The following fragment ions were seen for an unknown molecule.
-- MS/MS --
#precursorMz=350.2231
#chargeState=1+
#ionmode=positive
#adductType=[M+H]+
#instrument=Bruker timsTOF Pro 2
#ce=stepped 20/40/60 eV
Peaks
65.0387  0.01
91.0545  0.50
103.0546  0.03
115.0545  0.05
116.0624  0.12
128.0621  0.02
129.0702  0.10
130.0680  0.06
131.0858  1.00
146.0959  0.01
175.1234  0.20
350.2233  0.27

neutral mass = 349.2154
precursor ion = C22H28N3O+
fragments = 175.1234 C11H15N2+; 131.0858 C10H11+; 91.0545 C7H7+
diagnostic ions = 91.0545 = benzyl/tropylium
formula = C22H27N3O
rdbe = 11
groups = amide; tertiary amine; benzene ring; pyridine; pyrrolidine
name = N-[cyclopropyl(phenyl)methyl]-2-{3-[(pyridin-4-yl)methyl]pyrrolidin-1-yl}acetamide
smiles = O=C(CN1CCC(Cc2ccncc2)C1)NC(c1ccccc1)C1CC1
